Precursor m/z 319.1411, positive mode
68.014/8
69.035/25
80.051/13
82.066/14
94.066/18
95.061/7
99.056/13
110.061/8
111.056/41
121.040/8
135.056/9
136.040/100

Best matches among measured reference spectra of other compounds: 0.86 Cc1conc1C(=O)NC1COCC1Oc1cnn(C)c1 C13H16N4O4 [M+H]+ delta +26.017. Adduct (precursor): [M+H]+. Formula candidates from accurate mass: C15H18N4O4 (+3.2 ppm), C15H19ClN6 (-6.8 ppm), C14H22O8 (+7.4 ppm); 44 CHNOPSFCl formulas within 10 ppm. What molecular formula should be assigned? C15H18N4O4. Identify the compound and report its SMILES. Cn1cc(OC2COCC2NC(=O)c2cc(C3CC3)on2)cn1. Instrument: Bruker timsTOF Pro 2. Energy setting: 60 eV.
